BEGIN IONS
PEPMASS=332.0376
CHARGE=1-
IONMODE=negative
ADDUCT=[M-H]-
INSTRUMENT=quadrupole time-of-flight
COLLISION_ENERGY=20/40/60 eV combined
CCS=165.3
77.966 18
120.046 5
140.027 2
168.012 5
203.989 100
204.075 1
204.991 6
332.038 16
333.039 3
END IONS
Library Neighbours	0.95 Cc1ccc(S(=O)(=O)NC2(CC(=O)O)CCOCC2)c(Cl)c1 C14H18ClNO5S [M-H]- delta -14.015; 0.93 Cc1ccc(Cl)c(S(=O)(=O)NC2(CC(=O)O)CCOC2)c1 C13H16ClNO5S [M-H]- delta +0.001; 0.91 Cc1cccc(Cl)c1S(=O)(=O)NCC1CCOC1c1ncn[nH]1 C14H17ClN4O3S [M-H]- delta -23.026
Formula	C13H16ClNO5S
Fragments	203.989 C7H7ClNO2S-, 168.012 C7H6NO2S-, 77.966 NO2S-
Smiles	Cc1cccc(Cl)c1S(=O)(=O)NC1(CC(=O)O)CCOC1
